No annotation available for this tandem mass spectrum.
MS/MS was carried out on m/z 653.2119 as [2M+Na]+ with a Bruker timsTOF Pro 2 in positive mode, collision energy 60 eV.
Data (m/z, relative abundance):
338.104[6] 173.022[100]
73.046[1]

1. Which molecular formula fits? C17H17NO5
2. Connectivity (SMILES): COC(=O)c1ccc(CNC(=O)c2cccc(OC)c2O)cc1
